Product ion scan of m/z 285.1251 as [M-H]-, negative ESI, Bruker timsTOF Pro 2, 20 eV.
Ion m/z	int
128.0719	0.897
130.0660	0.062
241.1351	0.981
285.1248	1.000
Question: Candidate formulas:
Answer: C9H24ClN4O2P (-0.6 ppm), C13H19FN2O4 (-1.8 ppm), C16H18N2O3 (+2.2 ppm), C14H23O4P (-3.6 ppm), C13H22N2O3S (-9.6 ppm); 31 CHNOPSFCl formulas within 10 ppm
Question: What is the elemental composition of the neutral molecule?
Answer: C16H18N2O3
Question: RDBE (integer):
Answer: 9
Question: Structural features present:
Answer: carboxylic acid; amide; benzene ring; indole; piperidine
Question: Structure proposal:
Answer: O=C(O)C1CCCN(C(=O)Cn2ccc3ccccc32)C1
